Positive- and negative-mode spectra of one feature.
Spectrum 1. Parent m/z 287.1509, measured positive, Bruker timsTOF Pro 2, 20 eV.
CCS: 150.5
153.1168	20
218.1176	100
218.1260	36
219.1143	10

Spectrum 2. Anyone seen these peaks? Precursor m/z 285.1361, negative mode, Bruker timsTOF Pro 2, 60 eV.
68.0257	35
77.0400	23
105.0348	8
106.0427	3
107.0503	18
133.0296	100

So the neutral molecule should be 286.1436 from 287.1509 as [M+H]+; 286.1434 from 285.1361 as [M-H]-.
1. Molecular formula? C15H18N4O2
2. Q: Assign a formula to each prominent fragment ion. from the [M-H]- precursor, 133.0296 C8H5O2-; 107.0503 C7H7O-; 105.0348 C7H5O-; 77.0400 C6H5-; 68.0257 C2H2N3-
3. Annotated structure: O=C(Cc1ccccc1O)N1CCCC1Cn1ccnn1
